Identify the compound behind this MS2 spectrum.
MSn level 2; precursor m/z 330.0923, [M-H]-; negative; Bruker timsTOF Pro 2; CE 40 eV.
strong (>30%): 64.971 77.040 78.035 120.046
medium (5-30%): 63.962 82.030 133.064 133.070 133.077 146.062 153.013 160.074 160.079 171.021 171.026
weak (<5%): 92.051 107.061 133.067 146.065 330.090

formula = C16H17N3O3S
name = 1-benzoyl-N-[(pyridin-3-yl)methyl]azetidine-3-sulfonamide
smiles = O=C(c1ccccc1)N1CC(S(=O)(=O)NCc2cccnc2)C1
